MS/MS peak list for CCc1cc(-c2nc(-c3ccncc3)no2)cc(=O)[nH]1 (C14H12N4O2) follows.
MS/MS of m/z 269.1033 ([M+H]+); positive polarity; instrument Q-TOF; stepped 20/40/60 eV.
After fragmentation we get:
269.104 | 100
121.040 | 88
105.045 | 11
79.042 | 9
